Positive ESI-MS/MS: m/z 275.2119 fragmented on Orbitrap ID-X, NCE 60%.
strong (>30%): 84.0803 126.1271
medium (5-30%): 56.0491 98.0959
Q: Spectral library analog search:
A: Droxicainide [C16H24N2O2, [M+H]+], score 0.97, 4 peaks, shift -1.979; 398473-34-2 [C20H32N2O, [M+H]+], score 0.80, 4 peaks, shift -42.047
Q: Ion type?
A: [M+H]+
Q: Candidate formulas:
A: C17H26N2O (+0.4 ppm), C14H27FN2O2 (-3.8 ppm)
Q: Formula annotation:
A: C17H26N2O
Q: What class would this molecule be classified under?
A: Carboxylic acids and derivatives / Amino acids, peptides, and analogues
Q: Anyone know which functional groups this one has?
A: amide, tertiary amine, benzene ring, piperidine
Q: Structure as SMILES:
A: C(=O)(Nc1c(C)cccc1C)C1CCCCN1CCC
Q: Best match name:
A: Ropivacaine
